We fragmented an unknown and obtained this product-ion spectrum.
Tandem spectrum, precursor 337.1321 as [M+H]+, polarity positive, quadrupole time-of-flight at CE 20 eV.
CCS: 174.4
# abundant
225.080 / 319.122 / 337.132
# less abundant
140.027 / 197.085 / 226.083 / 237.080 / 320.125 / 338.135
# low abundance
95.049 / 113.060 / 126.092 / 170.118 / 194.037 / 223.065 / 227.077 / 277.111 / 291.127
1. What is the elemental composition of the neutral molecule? C17H21ClN2O3
2. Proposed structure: CN(CC1(CC(=O)O)CC1)C1CCN(c2ccccc2Cl)C1=O
